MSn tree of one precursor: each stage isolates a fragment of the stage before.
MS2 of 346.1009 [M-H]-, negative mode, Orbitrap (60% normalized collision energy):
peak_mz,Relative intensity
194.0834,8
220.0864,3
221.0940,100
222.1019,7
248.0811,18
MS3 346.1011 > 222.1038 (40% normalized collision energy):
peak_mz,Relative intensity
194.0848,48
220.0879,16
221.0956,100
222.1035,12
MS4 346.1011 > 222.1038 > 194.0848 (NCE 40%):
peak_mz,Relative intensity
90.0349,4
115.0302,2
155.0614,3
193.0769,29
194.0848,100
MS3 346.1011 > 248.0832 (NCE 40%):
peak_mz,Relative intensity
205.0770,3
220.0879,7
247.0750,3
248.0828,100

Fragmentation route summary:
C20H16N3OS- -(C6H4OS)-> C14H12N3- -(CH2N)-> C13H10N2-
C20H16N3OS- -(C5H6S)-> C15H10N3O-
{"formula": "C20H17N3OS", "smiles": "Cc1ccc2nc(-c3ccc(NC(=O)Cc4cccs4)cc3)[nH]c2c1"}
